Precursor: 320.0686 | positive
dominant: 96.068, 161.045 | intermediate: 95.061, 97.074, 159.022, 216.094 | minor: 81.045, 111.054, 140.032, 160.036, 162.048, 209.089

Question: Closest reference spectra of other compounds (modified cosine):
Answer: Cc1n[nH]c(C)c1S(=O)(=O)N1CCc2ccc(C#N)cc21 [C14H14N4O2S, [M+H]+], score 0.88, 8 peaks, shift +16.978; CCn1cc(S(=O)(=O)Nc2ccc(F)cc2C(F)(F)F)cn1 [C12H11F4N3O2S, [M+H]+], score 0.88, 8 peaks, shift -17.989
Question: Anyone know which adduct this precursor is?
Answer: [M+H]+
Question: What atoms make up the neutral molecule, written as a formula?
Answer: C12H12F3N3O2S
Question: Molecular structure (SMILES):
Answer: c1ccc(C(F)(F)F)cc1NS(=O)(=O)c1c(C)n[nH]c1C
Question: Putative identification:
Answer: 3,5-dimethyl-N-[3-(trifluoromethyl)phenyl]-1H-pyrazole-4-sulfonamide
Question: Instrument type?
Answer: Bruker timsTOF Pro 2
Question: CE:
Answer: 40 eV
Question: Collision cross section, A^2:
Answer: 166.2
